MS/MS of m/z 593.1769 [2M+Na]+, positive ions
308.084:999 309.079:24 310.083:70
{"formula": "C15H15N3OS", "fragments": "308.084 C15H15N3NaOS+", "instrument": "Bruker timsTOF Pro 2", "collision_energy": "20 eV", "ccs": "236.5"}
